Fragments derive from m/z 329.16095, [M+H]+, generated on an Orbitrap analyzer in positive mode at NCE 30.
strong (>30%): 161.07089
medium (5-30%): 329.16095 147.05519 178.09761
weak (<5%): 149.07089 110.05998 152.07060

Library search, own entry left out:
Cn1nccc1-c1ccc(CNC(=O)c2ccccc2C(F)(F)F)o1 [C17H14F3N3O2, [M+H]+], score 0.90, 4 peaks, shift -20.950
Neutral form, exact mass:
328.1535
Chemical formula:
C17H20N4O3
Elemental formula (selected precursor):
C17H21N4O3+
Which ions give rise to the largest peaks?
178.09761 C9H12N3O+, 161.07089 C9H9N2O+, 149.07089 C8H9N2O+, 147.05519 C8H7N2O+
What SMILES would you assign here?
Cc1noc(C)c1CCC(=O)NCc1ccc(-c2ccnn2C)o1
